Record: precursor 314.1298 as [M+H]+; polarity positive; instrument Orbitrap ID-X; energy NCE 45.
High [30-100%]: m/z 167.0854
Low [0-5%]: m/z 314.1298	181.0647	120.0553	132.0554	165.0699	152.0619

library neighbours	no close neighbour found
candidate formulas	C18H20NO2P (-2.1 ppm), C12H17ClFN7 (+2.3 ppm), C10H16FN9S (-2.6 ppm), C20H15N3O (+3.2 ppm), C12H25ClNO4P (+5.0 ppm); 20 CHNOPSFCl formulas within 5 ppm
formula	C20H15N3O
fragments	167.0854 C13H11+
rdbe	15
smiles	O=C(Cn1nnc2ccccc21)c1ccc(-c2ccccc2)cc1
